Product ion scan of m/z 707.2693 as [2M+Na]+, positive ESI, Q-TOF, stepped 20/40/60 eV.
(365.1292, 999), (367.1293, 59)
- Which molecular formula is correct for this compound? C19H22N2O2S
- What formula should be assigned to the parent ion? C38H44N4NaO4S2+
- What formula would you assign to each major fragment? 365.1292 C19H22N2NaO2S+
